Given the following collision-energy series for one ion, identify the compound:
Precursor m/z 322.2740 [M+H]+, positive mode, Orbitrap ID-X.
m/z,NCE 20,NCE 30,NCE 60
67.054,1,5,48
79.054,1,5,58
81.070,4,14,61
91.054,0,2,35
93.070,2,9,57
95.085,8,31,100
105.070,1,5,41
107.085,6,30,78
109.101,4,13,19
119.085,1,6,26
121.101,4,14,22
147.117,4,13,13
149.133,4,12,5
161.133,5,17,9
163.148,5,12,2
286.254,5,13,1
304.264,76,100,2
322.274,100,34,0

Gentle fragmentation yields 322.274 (C20H36NO2+) as the main ion, while stronger fragmentation makes 95.085 (C7H11+) the main ion.
Top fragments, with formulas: 304.264 C20H34NO+; 286.254 C20H32N+; 163.148 C12H19+; 161.133 C12H17+; 149.133 C11H17+; 147.117 C11H15+; 121.101 C9H13+; 119.085 C9H11+
Molecular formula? C20H35NO2
Structure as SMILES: C=C1CCC2C(CN)C(C3(C)CCC(O)CC3CO)CCC12C
Identity: rosiptor
